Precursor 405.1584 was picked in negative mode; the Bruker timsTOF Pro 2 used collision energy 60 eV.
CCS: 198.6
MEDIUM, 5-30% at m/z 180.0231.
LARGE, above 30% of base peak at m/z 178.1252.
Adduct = [M+HCOO]-
Precursor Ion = C21H26ClN2O4-
Formula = C20H25ClN2O2
Groups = amide, benzene ring, aryl chloride
Smiles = NC(=O)CC(NC(=O)C12CC3CC(CC(C3)C1)C2)c1cccc(Cl)c1
Name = (3R)-3-[(adamantan-1-yl)formamido]-3-(3-chlorophenyl)propanamide
